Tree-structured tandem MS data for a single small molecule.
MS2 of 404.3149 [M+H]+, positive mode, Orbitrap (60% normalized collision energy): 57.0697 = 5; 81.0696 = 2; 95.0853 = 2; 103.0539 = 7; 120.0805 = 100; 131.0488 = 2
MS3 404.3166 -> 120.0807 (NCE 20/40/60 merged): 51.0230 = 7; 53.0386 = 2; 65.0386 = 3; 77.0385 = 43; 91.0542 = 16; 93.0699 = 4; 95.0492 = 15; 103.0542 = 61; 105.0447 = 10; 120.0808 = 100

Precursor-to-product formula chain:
C25H42NO3+ -(C17H32O3)-> C8H10N+
Q: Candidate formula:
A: C25H41NO3
Q: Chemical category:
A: Organic acids and derivatives > Carboxylic acids and derivatives > Amino acids, peptides, and analogues
Q: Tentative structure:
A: CC(C)CCCCCCCCCCCCC(=O)NC(Cc1ccccc1)C(=O)O
